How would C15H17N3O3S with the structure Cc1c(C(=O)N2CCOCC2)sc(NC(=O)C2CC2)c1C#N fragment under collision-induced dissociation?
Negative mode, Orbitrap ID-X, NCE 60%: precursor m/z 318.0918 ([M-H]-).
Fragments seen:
65.0140 81
81.9752 23
133.9941 27
135.0019 93
136.0097 65
161.9890 31
162.9969 25
203.0283 48
216.0777 52
222.0467 30
249.0579 100
318.0926 38
